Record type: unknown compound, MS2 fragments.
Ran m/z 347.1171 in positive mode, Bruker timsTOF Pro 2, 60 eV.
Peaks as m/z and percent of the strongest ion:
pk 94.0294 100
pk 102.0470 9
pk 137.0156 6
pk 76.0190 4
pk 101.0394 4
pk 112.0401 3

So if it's [M+H]+, the molecule itself is 347.1171 - 1.0073 = 346.1098 Da.
Formula: C18H19ClN2O3, +4.1 ppm, RDBE 10 (one of 89 candidates at 10 ppm).
So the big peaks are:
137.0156 C8H6Cl+, loss of C10H14N2O3
112.0401 C5H6NO2+, loss of C13H14ClNO
102.0470 C8H6+, loss of C10H14ClN2O3
101.0394 C8H5+, loss of C10H15ClN2O3
94.0294 C5H4NO+, loss of C13H16ClNO2
76.0190 C5H2N+, loss of C13H18ClNO3
Substructures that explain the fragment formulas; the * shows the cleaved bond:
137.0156 *CC(*)c1cccc(Cl)c1
94.0294 *c1cc(O)ccn1
76.0190 *c1ccnc(*)c1
Compound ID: 2-[2-(3-chlorophenyl)-5,5-dimethylmorpholine-4-carbonyl]pyridin-4-ol; molecular formula C18H19ClN2O3; SMILES CC1(C)COC(c2cccc(Cl)c2)CN1C(=O)c1cc(O)ccn1
